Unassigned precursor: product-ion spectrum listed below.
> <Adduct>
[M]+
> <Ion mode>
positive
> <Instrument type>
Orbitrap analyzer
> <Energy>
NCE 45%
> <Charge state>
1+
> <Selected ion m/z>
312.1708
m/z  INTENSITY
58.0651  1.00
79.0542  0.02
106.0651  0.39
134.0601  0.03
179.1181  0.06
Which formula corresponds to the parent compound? C18H22N3O2+
Please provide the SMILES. C[N+](C)(CC(=O)Nc1ccccc1)CC(=O)Nc1ccccc1
Give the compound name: Carcainium
